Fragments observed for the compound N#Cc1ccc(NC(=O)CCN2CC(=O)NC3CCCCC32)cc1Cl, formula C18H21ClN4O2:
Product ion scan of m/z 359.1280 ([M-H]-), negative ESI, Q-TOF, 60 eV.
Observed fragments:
large (over 30%): 151.0069 [C7H4ClN2-],115.0303 [C7H3N2-]. medium (5 to 30%): 191.0038,88.0192 [C6H2N-]. small (up to 5%): 176.9888,168.0333.
